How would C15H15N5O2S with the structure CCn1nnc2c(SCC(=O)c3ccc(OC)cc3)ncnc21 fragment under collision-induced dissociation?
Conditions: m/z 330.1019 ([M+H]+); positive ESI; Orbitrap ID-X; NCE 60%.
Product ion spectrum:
big peaks (over 30%): 135.044
mid-size peaks (5 to 30%): 150.067 138.012 125.059 121.064 95.049
small peaks (up to 5%): 111.001 108.057 105.044 94.040 92.025 79.054
